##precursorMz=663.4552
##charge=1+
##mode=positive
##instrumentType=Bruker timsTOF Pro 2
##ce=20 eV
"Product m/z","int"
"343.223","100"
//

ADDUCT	[2M+Na]+
FORMULA	C16H28N6O
FRAGMENTS	343.223 C16H28N6NaO+
